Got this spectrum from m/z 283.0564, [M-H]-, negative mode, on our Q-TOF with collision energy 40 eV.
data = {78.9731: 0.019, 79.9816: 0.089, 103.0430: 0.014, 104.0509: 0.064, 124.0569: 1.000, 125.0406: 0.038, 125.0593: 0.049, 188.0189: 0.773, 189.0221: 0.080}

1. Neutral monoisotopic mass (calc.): 284.0631
2. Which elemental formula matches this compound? C12H13FN2O3S
3. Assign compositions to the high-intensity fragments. 188.0189 C7H7FNO2S-, 79.9816 H2NO2S-
4. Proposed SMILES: c1nocc1CCNS(=O)(=O)c1cc(C)cc(F)c1
